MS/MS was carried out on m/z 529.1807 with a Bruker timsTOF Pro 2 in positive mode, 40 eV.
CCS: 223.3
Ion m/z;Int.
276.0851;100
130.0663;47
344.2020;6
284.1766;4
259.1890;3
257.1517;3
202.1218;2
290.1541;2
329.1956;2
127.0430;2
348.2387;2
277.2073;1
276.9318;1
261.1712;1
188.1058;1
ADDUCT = [2M+Na]+
FORMULA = C12H15NO5
PRECURSOR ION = C24H30N2NaO10+
FRAGMENTS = 276.0851 C12H15NNaO5+, 130.0663 C9H8N+
SMILES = Cc1cc(C(=O)N2CCOC(C(=O)O)C2)c(C)o1
